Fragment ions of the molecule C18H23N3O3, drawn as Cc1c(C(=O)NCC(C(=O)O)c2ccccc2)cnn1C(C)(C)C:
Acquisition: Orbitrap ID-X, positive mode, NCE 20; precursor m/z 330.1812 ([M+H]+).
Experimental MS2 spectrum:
**Major (>30%)** 109.040 [C5H5N2O+] / 165.102 [C9H13N2O+]
**Moderate (5-30%)** 127.050 / 274.119 [C14H16N3O3+]
**Minor (<5%)** 183.113 / 256.108 [C14H14N3O2+]
